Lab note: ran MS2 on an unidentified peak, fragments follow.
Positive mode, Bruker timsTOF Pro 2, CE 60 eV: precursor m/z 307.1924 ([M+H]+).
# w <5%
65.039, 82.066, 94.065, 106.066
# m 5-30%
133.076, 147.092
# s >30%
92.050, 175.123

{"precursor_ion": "C19H23N4+", "formula": "C19H22N4", "smiles": "Cn1c(C2CCCCN2Cc2ccncc2)nc2ccccc21"}
